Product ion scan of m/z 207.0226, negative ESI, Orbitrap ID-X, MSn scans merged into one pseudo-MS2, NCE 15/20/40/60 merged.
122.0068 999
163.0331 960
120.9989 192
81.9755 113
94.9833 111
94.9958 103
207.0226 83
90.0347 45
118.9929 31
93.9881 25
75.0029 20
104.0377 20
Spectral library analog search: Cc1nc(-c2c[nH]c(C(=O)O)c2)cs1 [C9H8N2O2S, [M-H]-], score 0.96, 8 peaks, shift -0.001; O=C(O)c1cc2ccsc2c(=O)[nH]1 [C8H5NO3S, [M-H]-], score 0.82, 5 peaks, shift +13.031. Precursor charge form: [M-H]-. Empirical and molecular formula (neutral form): C9H8N2O2S. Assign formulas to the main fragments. 163.0331 C8H7N2S-; 81.9755 C3NS-. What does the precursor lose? CO2 (carbon dioxide) to 163.0331. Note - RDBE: 7. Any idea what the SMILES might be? OC(=O)c1c[nH]cc1-c1csc(C)n1.
